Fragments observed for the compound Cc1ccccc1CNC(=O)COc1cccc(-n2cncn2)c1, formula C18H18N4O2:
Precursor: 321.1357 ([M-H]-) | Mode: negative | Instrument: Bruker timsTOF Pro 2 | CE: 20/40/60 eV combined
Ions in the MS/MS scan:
160.0519 (100), 263.1299 (44), 159.0673 (42), 132.0561 (10), 230.1213 (5), 133.0406 (4), 274.1130 (4)
